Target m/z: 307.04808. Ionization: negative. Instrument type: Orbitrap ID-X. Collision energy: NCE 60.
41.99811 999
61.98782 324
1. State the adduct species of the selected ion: [M+Cl]-
2. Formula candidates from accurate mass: C9H13ClN6O2 (-0.6 ppm), C12H14F2N2OS (-3.0 ppm), C7H17FN4O2S2 (+3.6 ppm), C6H14ClFN6O3 (-4.8 ppm); 16 CHNOPSFCl formulas within 5 ppm
3. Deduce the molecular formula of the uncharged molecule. C9H13ClN6O2
4. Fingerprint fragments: 41.99811 = cyanate
5. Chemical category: Organoheterocyclic compounds > Diazines > Pyrimidines and pyrimidine derivatives
6. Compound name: Nimustine
7. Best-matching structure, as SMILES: Cc1ncc(CNC(=O)N(CCCl)N=O)c(N)n1
